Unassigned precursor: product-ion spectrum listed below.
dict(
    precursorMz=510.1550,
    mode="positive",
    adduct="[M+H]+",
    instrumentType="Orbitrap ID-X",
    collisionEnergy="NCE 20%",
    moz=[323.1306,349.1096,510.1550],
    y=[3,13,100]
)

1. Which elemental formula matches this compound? C26H19F4N5O2
2. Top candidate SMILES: Cc1cnc(-c2ccc(-c3ccc(NC(=O)Nc4cccc(C(F)(F)F)c4)cc3F)c3c2C(=O)NC3)[nH]1
